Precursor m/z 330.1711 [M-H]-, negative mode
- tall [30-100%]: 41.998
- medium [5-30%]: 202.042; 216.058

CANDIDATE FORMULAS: C19H25NO4 (+0.1 ppm), C17H27F2NOS (+0.7 ppm), C13H26N5O3P (+3.2 ppm); 15 CHNOPSFCl formulas within 5 ppm
FORMULA: C19H25NO4
DIAGNOSTIC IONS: 41.998 = cyanate
RDBE: 8
SMILES: CC(C)c1ccccc1C(=O)NC1CCOC2(C1)CC(C(=O)O)C2
INSTRUMENT: Orbitrap ID-X
COLLISION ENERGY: NCE 60
